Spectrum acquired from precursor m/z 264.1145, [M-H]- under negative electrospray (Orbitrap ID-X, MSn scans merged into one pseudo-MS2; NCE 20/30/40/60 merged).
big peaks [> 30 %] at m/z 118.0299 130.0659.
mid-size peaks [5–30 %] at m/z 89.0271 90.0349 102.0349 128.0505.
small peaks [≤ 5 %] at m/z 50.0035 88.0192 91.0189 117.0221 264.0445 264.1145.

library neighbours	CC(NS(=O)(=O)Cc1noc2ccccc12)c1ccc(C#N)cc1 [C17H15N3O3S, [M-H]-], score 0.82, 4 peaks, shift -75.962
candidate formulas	C16H15N3O (+1.0 ppm), C13H16FN3O2 (-3.3 ppm), C8H19N5O3S (+3.5 ppm); 5 CHNOPSFCl formulas within 5 ppm
formula	C16H15N3O
fragments	130.0659 C9H8N-; 128.0505 C9H6N-; 118.0299 C7H4NO-; 102.0349 C7H4N-; 89.0271 C6H3N-
smiles	Cc1ccncc1NC(=O)C(C)c1cccc(C#N)c1
